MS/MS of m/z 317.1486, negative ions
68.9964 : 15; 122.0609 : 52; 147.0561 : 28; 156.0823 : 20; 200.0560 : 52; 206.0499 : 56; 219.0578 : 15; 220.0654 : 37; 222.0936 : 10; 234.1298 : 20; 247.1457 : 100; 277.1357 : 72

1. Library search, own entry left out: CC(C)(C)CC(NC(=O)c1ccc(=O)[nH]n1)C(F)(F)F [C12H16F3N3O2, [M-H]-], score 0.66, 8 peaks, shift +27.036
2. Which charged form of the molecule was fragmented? [M-H]-
3. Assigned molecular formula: C15H21F3N2O2
4. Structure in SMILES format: CCc1cc(C(=O)NC(CC(C)(C)C)C(F)(F)F)cc(=O)[nH]1
5. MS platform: Bruker timsTOF Pro 2
6. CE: 40 eV
7. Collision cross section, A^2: 176.5
